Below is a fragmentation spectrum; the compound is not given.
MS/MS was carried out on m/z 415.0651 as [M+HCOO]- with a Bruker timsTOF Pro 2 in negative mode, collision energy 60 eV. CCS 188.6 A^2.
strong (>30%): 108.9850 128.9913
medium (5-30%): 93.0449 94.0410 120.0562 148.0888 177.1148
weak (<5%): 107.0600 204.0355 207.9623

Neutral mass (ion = [M+HCOO]-): 415.0651 - 44.9982 = 370.0669 Da.
Formula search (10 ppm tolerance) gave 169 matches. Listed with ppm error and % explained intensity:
C12H19FN2O6S2 +0.1 ppm, 100%
C16H14N6OS2 -0.4 ppm, 100%
C10H13F3N6O4S -0.6 ppm, 100%
C15H16ClFN4O2S +0.7 ppm, 100%
No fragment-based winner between C15H16ClFN4O2S and C16H14N6OS2; C15H16ClFN4O2S is assigned (+0.7 ppm, RDBE 9).
Assign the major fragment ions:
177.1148 C9H13N4-, loss of C7H4ClFO4S
128.9913 C6H3ClF-, loss of C10H14N4O4S
120.0562 C6H6N3-, loss of C10H11ClFNO4S
108.9850 C6H2Cl-, loss of C10H15FN4O4S
94.0410 C4H4N3-, loss of C12H13ClFNO4S
93.0449 C5H5N2-, loss of C11H12ClFN2O4S
Which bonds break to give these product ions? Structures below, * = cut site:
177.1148 *N1CCC(Nc2cccnn2)CC1
128.9913 *c1ccc(Cl)cc1F
108.9850 *c1ccc(Cl)cc1*
94.0410 *Nc1cccnn1
Hence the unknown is O=S(=O)(c1ccc(Cl)cc1F)N1CCC(Nc2cccnn2)CC1, corresponding to C15H16ClFN4O2S.
